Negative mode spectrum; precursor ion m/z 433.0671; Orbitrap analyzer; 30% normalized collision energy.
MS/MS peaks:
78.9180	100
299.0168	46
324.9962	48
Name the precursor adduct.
[M-H]-
Which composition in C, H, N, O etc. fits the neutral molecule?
C22H19BrN4O
Degree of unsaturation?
15
Substance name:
3-[2-(4-BROMOPHENYL)IMIDAZO[1,2-A]PYRIDIN-3-YL]-N-[(PYRIDIN-3-YL)METHYL]PROPANAMIDE
Give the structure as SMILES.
n1cccc(CNC(=O)CCc2c(-c3ccc(Br)cc3)nc3ccccn23)c1
